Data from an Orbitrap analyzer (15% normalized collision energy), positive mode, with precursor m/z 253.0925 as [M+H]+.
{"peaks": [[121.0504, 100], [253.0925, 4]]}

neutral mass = 252.0859
formula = C10H12N4O4
neutral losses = C5H8O4 (an anhydropentose) to 121.0504
np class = Carbohydrates; Nucleosides; Purine nucleos(t)ides
groups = alcohol, imidazole, pyrimidine
smiles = OCC1OC(n2cnc3cncnc32)C(O)C1O
name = Nebularine
